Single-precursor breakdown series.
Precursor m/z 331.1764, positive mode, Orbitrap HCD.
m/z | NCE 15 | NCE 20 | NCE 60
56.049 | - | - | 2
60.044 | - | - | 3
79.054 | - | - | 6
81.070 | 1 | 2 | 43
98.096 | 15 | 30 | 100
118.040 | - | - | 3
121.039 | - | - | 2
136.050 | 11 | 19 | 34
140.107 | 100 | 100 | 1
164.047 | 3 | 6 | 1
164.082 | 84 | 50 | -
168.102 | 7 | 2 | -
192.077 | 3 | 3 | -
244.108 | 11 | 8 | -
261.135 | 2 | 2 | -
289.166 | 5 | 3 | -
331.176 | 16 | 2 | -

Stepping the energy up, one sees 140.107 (C8H14NO+) lose its lead to 98.096 (C6H12N+).
Adduct	[M+H]+
Fragments	244.108 C13H14N3O2+; 164.082 C8H10N3O+; 140.107 C8H14NO+; 136.050 C6H6N3O+; 98.096 C6H12N+; 81.070 C6H9+
Formula	C17H22N4O3
Smiles	CCOc1ncccc1-c1noc(C(NC(C)=O)C2CCCC2)n1
